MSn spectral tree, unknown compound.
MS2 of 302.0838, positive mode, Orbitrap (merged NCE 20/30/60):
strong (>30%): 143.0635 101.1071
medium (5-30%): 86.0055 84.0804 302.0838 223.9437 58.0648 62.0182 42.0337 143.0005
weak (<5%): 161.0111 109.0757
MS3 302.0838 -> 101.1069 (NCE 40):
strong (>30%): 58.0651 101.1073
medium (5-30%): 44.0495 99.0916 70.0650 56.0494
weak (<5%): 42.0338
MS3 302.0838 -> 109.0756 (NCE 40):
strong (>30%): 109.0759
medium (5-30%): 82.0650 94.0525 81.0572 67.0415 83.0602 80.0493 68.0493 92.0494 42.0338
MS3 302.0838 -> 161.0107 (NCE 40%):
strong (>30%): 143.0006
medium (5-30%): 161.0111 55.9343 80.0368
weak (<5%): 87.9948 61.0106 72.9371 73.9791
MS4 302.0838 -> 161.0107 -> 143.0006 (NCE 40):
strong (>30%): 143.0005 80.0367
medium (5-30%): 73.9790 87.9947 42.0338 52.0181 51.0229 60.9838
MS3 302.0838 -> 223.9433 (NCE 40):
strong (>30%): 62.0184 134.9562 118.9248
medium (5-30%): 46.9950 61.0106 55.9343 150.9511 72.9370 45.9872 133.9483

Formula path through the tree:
C11H17ClN5OS+ -(C6H4ClN3OS)-> C5H13N2+
Q: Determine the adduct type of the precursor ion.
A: [M+H]+
Q: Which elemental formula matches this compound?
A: C11H16ClN5OS
Q: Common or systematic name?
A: 4-chloro-1-methyl-N-[(4-methyl-1-piperazinyl)carbothioyl]-1H-pyrazole-3-carboxamide
Q: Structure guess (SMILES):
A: c1c(Cl)c(C(=O)NC(=S)N2CCN(C)CC2)nn1C
